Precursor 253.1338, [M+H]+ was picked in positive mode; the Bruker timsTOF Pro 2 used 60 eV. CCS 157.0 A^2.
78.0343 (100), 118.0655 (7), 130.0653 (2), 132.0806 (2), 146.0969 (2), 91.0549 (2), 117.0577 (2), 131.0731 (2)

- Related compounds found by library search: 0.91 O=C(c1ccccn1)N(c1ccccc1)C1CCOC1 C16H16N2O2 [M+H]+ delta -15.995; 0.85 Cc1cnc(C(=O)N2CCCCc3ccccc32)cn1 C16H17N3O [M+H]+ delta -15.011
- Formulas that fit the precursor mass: C16H16N2O (+1.0 ppm), C8H20N4O3S (+3.6 ppm), C10H18F2N2O3 (-8.0 ppm); 12 CHNOPSFCl formulas within 10 ppm
- Top-ranked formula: C16H16N2O
- What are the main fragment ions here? 118.0655 C8H8N+; 78.0343 C5H4N+
- Which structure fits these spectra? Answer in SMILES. O=C(c1ccccn1)N1CCCCc2ccccc21
